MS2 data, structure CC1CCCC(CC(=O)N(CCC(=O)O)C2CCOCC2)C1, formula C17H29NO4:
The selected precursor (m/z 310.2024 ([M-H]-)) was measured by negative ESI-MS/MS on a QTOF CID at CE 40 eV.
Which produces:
m/z intensity label
100.076 33 C5H10NO-
137.097 25 C9H13O-
153.127 24 C10H17O-
154.124 132 C9H16NO-
172.098 332 C8H14NO3-
180.140 174 C11H18NO-
208.171 62 C13H22NO-
238.182 999 C14H24NO2-
Ion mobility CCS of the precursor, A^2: 193.0
